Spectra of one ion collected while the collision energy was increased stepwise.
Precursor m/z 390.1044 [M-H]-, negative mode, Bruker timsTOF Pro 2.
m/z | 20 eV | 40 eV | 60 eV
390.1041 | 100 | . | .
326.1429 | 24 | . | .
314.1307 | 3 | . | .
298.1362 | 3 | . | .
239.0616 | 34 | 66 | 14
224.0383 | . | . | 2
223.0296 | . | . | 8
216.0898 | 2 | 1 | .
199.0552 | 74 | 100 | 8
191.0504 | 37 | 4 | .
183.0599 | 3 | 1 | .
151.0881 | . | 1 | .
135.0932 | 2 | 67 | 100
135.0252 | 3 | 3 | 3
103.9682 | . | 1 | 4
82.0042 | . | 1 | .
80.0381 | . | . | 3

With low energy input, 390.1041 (C17H17FN5O3S-) is the prominent product ion; with high energy input, 135.0932 (C8H11N2-) is.
Determine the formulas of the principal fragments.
135.0932 C8H11N2-
Which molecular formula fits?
C17H18FN5O3S
Deduced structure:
CC1CCCc2nc(S(=O)(=O)Nc3noc(Cc4ccc(F)cc4)n3)cn21
